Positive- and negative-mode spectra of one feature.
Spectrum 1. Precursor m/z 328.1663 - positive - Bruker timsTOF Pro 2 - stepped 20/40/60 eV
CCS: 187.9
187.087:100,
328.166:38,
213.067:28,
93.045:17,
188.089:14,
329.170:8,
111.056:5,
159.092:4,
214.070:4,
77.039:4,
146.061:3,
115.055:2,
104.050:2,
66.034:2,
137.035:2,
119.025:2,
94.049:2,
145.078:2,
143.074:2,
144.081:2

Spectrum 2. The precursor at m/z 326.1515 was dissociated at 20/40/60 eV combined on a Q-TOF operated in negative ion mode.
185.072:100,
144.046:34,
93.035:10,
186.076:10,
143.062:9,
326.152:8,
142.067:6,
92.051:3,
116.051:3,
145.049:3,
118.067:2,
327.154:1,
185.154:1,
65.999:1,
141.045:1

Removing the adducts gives 327.1590 from 328.1663 as [M+H]+; 327.1588 from 326.1515 as [M-H]-.
FORMULA	C18H21N3O3
FRAGMENTS	from the [M+H]+ precursor, 213.067 C12H9N2O2+, 187.087 C11H11N2O+, 159.092 C10H11N2+, 111.056 C5H7N2O+, 93.045 C5H5N2+
SMILES	O=C(Nc1ccnc(Oc2ccccc2)c1)NC1CCC(O)CC1
